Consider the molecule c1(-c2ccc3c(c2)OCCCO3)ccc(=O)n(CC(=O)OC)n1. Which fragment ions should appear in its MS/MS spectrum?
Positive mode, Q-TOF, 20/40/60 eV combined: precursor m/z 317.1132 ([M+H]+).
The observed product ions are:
Intense, above 30% of base peak: m/z 257.0923 [C14H13N2O3+] 285.0873 [C15H13N2O4+]
Moderate, 5-30%: m/z 143.0595 [C9H7N2+] 171.0561 [C10H7N2O+] 187.0508 [C10H7N2O2+] 188.0542 199.0509 [C11H7N2O2+] 200.0467 201.0565 229.0808 317.1139 [C16H17N2O5+]
Faint, below 5%: m/z 159.0567 [C9H7N2O+] 160.0585
Collision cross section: 172.2
